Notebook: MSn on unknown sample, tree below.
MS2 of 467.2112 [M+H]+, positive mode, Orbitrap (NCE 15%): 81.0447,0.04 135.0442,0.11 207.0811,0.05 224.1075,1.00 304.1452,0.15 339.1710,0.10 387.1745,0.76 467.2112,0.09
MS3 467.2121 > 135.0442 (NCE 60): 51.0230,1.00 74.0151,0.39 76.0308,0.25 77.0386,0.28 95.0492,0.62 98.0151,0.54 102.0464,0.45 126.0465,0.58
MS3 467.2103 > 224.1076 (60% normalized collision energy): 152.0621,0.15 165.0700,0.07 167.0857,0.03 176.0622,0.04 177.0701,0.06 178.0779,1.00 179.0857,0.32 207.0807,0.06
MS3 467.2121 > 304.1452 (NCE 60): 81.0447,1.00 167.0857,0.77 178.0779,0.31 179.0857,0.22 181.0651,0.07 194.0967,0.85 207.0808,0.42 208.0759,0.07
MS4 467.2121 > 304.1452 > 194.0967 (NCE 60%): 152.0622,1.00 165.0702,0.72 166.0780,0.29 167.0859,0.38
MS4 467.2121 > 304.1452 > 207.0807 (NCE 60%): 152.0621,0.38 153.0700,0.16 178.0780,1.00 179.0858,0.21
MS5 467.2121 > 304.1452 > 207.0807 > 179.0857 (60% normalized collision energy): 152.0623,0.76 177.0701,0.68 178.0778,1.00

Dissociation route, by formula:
C25H31N4O3S+ -(C10H17N3O2S)-> C15H14NO+
C25H31N4O3S+ -(C6H13NO2S)-> C19H18N3O+ -(C5H6N2O)-> C14H12N+
C25H31N4O3S+ -(C6H13NO2S)-> C19H18N3O+ -(C4H7N3)-> C15H11O+ -(CO)-> C14H11+
Predicted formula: C25H30N4O3S. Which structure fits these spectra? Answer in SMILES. COC(=O)C(CCSC)NC(=O)c1ccc(CNCc2cnc[nH]2)cc1-c1ccccc1C.
